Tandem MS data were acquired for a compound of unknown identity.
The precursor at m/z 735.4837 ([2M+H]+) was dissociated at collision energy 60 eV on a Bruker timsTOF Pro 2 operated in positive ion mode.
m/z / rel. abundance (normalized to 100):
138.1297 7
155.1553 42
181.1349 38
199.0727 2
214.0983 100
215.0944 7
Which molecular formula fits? C21H29N5O. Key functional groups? secondary amine; urea; benzene ring; piperidine; pyrrolidine; pyrazole. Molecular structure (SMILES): Cc1ccc(-n2cc(NC(=O)N3CCC(C4CCNC4)CC3)cn2)c(C)c1. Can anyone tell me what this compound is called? N-[1-(2,4-dimethylphenyl)-1H-pyrazol-4-yl]-4-(pyrrolidin-3-yl)piperidine-1-carboxamide.
